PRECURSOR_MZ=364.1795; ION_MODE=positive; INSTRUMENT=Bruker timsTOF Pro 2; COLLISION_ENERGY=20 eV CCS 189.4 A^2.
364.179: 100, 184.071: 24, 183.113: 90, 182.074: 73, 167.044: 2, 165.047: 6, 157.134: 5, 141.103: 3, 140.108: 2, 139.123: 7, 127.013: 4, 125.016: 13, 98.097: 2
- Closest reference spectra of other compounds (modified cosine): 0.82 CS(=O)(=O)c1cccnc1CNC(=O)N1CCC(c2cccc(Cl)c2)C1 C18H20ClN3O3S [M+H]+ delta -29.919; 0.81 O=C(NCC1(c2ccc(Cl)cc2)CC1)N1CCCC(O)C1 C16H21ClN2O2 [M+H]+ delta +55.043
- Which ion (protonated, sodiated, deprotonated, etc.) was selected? [M+H]+
- Determine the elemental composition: C19H26ClN3O2
- Can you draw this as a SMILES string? CC(=O)N1CCC(CNC(=O)N2CC(Cc3ccccc3Cl)C2)CC1
